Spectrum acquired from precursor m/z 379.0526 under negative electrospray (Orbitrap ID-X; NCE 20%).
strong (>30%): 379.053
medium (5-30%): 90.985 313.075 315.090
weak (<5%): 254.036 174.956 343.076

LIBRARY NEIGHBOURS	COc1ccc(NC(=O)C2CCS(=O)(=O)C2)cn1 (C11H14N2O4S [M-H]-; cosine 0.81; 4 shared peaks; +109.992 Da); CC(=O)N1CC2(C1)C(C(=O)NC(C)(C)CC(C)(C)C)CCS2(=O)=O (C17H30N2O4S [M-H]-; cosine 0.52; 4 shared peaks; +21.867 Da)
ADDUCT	[M-H]-
NEUTRAL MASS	380.0598
FORMULA	C17H17ClN2O4S
PRECURSOR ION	C17H16ClN2O4S-
FRAGMENTS	315.090 C17H16ClN2O2-; 313.075 C17H14ClN2O2-; 90.985 C2H3O2S-
RDBE	10
SMILES	O=C(Nc1ccc(=O)n(Cc2ccccc2Cl)c1)C1CCS(=O)(=O)C1
